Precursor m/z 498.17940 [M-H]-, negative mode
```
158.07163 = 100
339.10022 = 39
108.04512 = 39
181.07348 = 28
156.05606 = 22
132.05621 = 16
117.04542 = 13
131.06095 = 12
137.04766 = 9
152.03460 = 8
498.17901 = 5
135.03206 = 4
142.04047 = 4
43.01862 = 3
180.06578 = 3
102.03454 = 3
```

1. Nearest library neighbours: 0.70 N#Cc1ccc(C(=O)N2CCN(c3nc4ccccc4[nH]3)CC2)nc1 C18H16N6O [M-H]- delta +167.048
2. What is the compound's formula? C24H29N5O5S
3. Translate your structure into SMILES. CCOC(=O)c1c(C)[nH]c(C)c1S(=O)(=O)N1CCC(C(=O)N2CCn3c2nc2ccccc23)CC1
4. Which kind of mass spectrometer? Orbitrap ID-X, MSn scans merged into one pseudo-MS2
5. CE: stepped or merged NCE 20/40/45/60
